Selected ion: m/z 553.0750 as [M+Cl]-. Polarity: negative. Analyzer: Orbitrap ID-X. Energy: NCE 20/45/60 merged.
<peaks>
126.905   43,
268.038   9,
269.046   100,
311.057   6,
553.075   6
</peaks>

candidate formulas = C22H24F2O10S (-0.4 ppm), C24H22O13 (-0.9 ppm), C17H31Cl2F2O9P (+1.0 ppm), C34H15FN2O3 (-2.1 ppm), C14H29ClFN2O13P (-4.6 ppm); 312 CHNOPSFCl formulas within 5 ppm
formula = C24H22O13
fragments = 311.057 C17H11O6-, 269.046 C15H9O5-, 268.038 C15H8O5-
class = Phenylpropanoids and polyketides > Flavonoids
np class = Shikimates and Phenylpropanoids > Flavonoids
groups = carboxylic acid; ester; phenol; alcohol; glycoside; benzene ring
name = 6''-Malonylcosmosiin
smiles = O=C(O)CC(=O)OCC1OC(Oc2cc(O)c3c(=O)cc(-c4ccc(O)cc4)oc3c2)C(O)C(O)C1O
